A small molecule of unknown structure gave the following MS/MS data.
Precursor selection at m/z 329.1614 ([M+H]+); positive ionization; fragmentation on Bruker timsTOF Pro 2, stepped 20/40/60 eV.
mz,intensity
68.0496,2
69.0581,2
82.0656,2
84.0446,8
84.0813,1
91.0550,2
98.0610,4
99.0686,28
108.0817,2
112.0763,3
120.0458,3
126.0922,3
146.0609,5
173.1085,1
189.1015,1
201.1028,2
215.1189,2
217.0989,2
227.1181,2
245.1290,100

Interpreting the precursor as [M+H]+ gives M = 329.1614 - 1.0073, i.e. 328.1541 Da.
Neutral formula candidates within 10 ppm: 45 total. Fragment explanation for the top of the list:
C17H20N4O3 +1.8 ppm, 100%
C11H21N8O2P +4.9 ppm, 100%
C10H17FN10O2 +6.5 ppm, 100%
Result: C17H20N4O3 (+1.8 ppm, RDBE 10). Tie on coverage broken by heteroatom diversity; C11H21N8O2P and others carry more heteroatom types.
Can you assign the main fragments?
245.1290 C14H17N2O2+, loss of C3H4N2O
146.0609 C9H8NO+, loss of C8H13N3O2
98.0610 C5H8NO+, loss of C12H13N3O2
84.0446 C4H6NO+, loss of C13H15N3O2
Spectrum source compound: Cc1noc(C2C(C)OCCN2CCOc2ccccc2C#N)n1, C17H20N4O3.
The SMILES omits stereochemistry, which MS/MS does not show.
